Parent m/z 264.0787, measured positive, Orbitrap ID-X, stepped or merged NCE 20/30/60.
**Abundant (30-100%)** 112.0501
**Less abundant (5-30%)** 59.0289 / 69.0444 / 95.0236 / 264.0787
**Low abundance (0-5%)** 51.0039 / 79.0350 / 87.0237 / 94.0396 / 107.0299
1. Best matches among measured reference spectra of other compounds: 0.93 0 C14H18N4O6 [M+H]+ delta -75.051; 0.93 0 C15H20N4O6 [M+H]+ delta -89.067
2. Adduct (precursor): [M+H]+
3. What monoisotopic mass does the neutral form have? 263.0718
4. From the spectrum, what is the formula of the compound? C9H11F2N3O4
5. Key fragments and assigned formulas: 112.0501 C4H6N3O+, 95.0236 C4H3N2O+, 59.0289 C3H4F+
6. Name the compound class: Nucleosides, nucleotides, and analogues > Pyrimidine nucleosides > Pyrimidine 2-deoxyribonucleosides
7. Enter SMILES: Nc1ccn(C2OC(CO)C(O)C2(F)F)c(=O)n1
8. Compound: gemcitabine
9. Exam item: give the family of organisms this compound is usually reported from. Trichocomaceae
